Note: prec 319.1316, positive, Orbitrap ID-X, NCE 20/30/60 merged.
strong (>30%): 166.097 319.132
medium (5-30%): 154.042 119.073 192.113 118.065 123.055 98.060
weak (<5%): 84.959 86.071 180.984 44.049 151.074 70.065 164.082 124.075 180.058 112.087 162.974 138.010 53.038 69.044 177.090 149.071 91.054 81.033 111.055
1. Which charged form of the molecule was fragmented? [M+H]+
2. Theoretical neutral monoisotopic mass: 318.1247
3. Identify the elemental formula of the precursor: C16H20ClN4O+
4. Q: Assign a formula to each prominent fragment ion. 192.113 C10H14N3O+, 166.097 C8H12N3O+, 154.042 C8H9ClN+, 123.055 C6H7N2O+, 119.073 C8H9N+, 118.065 C8H8N+
5. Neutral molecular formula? C16H19ClN4O
6. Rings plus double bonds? 9
7. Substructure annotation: aniline nitrogen, benzene ring, piperazine, pyrimidine, aryl chloride
8. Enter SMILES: CCc1cc(=O)nc(N2CCN(c3ccccc3Cl)CC2)[nH]1
